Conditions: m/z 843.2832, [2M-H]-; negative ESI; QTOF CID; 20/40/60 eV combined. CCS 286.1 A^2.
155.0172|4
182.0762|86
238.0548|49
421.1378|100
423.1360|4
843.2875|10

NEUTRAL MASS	422.1446
FORMULA	C19H26N4O3S2
SMILES	O=C(NCCCS(=O)(=O)Cc1ccccc1)Nc1nnc(C2CCCCC2)s1
